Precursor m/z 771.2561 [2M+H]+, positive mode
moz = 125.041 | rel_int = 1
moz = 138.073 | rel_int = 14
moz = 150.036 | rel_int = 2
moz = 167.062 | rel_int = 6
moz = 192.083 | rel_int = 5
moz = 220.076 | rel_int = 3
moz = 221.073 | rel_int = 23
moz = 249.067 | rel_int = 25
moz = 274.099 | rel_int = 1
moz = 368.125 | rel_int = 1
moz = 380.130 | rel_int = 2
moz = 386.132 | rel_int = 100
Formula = C20H17F2N3O3
Fragments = 249.067 C12H10FN2O3+; 167.062 C8H8FN2O+
Smiles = Cc1cc(N2CC(c3nc(COc4ccc(F)cc4)no3)CC2=O)ccc1F
Instrument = Bruker timsTOF Pro 2
Collision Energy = 40 eV
Ccs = 258.1
